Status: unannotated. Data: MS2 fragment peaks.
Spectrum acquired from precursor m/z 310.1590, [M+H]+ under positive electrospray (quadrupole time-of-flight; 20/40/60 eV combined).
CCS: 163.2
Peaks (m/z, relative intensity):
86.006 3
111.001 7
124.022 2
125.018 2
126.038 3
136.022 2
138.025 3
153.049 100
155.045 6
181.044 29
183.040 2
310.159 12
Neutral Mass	309.1511
Precursor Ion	C15H24N3O2S+
Fragments	181.044 C8H9N2OS+, 153.049 C7H9N2S+, 111.001 C4H3N2S+
Formula	C15H23N3O2S
Rdbe	6
Groups	amide; aniline nitrogen; pyrrolidine; thiazole
Smiles	CCN(CC1CCOC1)C(=O)C1CCCN1c1nccs1
